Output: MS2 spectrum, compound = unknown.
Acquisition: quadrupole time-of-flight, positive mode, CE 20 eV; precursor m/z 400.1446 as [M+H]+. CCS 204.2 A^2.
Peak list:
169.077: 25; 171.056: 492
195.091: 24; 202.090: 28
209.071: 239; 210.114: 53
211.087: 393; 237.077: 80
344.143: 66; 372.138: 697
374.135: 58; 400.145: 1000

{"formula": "C19H21N5O3S", "name": "6-methyl-4-[5-methyl-1-(quinolin-6-yl)-1H-1,2,3-triazole-4-carbonyl]-1lambda6,4-thiazepane-1,1-dione", "smiles": "Cc1c(C(=O)N2CCS(=O)(=O)CC(C)C2)nnn1-c1ccc2ncccc2c1"}
